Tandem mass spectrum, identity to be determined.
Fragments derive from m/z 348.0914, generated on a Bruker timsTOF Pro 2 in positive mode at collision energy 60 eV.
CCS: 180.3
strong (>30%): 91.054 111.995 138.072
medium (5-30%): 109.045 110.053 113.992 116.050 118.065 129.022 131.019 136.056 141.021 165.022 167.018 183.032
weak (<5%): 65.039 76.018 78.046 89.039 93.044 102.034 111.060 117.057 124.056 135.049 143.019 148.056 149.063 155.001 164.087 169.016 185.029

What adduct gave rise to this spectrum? [M+H]+. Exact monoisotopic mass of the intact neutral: 347.0837. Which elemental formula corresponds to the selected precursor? C17H16ClFN3O2+. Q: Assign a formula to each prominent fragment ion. 138.072 C8H9FN+; 111.995 C5H3ClN+; 91.054 C7H7+. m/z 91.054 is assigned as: C7H7+. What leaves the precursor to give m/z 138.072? C9H7ClN2O2. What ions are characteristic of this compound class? 109.045 = fluorobenzyl. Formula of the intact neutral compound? C17H15ClFN3O2. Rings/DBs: 11. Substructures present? amide, lactam, benzene ring, pyridine, aryl fluoride, aryl chloride. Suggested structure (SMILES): Cc1ccc(N2CC(C(=O)Nc3ccc(Cl)cn3)CC2=O)c(F)c1.
